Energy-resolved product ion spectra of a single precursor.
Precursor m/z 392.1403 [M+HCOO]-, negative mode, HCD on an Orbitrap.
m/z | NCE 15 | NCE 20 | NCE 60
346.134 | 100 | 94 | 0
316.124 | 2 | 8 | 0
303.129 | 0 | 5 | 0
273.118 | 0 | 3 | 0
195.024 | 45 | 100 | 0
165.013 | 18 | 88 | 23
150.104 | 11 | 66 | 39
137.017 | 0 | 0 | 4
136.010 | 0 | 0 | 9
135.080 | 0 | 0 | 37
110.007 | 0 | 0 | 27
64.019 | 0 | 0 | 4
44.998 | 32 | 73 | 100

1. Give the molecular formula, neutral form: C16H21N5O2S
2. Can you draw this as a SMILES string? Cc1ccc(NC(=O)NCc2nc3c(s2)COCC3)c(N(C)C)n1
